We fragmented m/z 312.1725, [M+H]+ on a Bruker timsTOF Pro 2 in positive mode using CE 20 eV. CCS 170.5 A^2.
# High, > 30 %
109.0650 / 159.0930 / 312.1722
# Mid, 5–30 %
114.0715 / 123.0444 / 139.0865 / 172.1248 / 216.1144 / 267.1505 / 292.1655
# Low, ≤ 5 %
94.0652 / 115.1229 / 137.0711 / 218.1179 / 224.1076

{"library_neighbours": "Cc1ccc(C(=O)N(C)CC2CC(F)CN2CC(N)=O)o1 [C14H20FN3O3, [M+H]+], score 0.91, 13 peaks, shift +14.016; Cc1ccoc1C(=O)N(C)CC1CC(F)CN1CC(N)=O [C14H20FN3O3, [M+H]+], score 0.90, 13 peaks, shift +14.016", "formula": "C15H22FN3O3", "fragments": "292.1655 C15H22N3O3+, 267.1505 C14H20FN2O2+, 216.1144 C9H15FN3O2+, 172.1248 C8H15FN3+, 159.0930 C7H12FN2O+, 139.0865 C7H11N2O+, 123.0444 C7H7O2+, 114.0715 C6H9FN+", "smiles": "Cc1cc(C)c(C(=O)N(C)CC2CC(F)CN2CC(N)=O)o1"}
